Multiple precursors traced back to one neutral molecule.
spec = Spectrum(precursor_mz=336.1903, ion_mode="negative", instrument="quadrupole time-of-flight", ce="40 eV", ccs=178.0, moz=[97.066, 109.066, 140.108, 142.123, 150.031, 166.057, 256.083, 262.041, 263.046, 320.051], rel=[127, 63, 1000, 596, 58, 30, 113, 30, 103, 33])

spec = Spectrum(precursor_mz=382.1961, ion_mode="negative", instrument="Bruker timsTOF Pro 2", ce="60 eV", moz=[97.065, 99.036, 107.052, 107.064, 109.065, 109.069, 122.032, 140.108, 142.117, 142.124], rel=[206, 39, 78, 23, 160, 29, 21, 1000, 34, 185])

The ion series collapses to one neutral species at 337.1976 from 336.1903 as [M-H]-, 337.1979 from 382.1961 as [M+HCOO]-.
Molecular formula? C15H26F3N3O2. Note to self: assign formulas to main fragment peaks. from the [M+HCOO]- precursor, 142.124 C8H16NO-; 140.108 C8H14NO-; 109.065 C7H9O-; 97.065 C6H9O-. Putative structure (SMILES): CN(CC1CCCCC1O)C(=O)NC1CCN(CC(F)(F)F)C1.
